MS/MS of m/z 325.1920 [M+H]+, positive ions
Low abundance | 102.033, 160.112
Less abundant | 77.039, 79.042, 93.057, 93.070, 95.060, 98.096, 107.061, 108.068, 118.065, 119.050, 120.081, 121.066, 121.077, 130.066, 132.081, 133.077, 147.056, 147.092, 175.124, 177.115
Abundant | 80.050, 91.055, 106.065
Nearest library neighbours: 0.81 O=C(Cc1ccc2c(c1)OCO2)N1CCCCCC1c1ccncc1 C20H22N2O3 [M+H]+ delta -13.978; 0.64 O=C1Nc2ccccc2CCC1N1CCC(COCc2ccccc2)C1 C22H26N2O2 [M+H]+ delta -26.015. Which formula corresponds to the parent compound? C20H24N2O2. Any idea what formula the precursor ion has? C20H25N2O2+. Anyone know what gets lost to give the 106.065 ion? C13H17NO2. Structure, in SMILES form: COc1ccccc1CC(=O)N1CCCCCC1c1ccncc1. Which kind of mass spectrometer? Bruker timsTOF Pro 2. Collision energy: 60 eV. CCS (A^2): 178.8.
